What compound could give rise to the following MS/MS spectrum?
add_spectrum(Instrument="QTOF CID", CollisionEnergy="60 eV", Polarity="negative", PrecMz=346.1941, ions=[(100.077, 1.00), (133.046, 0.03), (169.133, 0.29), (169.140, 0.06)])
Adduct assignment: [M-H]-. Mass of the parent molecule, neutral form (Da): 347.2009. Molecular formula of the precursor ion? C19H25FN3O2-. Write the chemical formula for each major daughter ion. 169.133 C9H17N2O-; 100.077 C5H10NO-. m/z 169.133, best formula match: C9H17N2O-. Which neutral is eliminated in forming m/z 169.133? C10H8FNO. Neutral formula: C19H26FN3O2. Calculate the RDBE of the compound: 8. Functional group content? amide, urea, benzene ring, piperidine, aryl fluoride. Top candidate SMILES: CCCNC(=O)C1CCCN(C(=O)NC2CCc3cc(F)ccc32)C1.
